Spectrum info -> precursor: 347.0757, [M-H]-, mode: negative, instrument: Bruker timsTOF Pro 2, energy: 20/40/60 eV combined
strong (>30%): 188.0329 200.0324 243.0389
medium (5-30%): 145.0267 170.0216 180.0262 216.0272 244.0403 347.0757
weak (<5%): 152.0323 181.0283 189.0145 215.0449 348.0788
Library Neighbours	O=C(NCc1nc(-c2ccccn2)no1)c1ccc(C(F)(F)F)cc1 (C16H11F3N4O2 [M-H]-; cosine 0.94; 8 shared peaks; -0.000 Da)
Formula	C16H11F3N4O2
Precursor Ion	C16H10F3N4O2-
Smiles	O=C(NCc1nc(-c2ccccn2)no1)c1cccc(C(F)(F)F)c1
